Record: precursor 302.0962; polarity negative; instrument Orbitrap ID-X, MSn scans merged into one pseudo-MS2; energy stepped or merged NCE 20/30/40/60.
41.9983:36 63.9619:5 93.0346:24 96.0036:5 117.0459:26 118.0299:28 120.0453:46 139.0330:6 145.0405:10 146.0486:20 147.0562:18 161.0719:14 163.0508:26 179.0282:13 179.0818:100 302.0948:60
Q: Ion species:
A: [M-H]-
Q: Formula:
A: C15H17N3O2S
Q: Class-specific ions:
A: 41.9983 = cyanate
Q: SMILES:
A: COc1ccccc1NCC(=O)NN=Cc1sccc1C
